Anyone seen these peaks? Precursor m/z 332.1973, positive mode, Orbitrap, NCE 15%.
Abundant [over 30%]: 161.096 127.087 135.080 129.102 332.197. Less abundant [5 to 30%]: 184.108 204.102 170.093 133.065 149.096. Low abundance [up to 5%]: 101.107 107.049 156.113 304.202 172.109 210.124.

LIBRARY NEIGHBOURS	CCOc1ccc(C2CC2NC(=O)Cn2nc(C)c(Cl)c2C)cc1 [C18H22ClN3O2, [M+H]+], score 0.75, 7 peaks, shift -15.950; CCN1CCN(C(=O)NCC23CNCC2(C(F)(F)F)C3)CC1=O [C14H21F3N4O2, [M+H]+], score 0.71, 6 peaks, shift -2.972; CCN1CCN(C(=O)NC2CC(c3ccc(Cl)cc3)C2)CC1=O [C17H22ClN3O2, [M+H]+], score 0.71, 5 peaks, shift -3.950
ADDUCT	[M+H]+
NEUTRAL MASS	331.1896
CANDIDATE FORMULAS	C18H25N3O3 (+1.3 ppm), C13H28F3N3OS (-1.5 ppm), C15H29ClF3NO (+3.2 ppm); 13 CHNOPSFCl formulas within 5 ppm
FORMULA	C18H25N3O3
FRAGMENTS	184.108 C8H14N3O2+, 161.096 C11H13O+, 135.080 C9H11O+, 129.102 C6H13N2O+, 127.087 C6H11N2O+
SMILES	CCOc1ccc(C2CC2NC(=O)N2CC(=O)N(C)C(C)C2)cc1
